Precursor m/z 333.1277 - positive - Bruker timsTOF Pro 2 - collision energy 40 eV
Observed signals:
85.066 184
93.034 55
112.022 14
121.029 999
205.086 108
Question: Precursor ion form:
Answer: [M+H]+
Question: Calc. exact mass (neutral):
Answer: 332.1195
Question: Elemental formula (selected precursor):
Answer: C17H21N2O3S+
Question: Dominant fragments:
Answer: 205.086 C12H13O3+; 121.029 C7H5O2+; 93.034 C6H5O+; 85.066 C5H9O+
Question: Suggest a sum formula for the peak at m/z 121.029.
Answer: C7H5O2+
Question: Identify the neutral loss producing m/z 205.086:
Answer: C5H8N2S
Question: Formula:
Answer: C17H20N2O3S
Question: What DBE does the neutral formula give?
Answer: 9
Question: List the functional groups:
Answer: amide, benzene ring, thiazole
Question: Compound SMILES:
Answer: Cc1csc(CNC(=O)c2ccc(OCC3CCCO3)cc2)n1
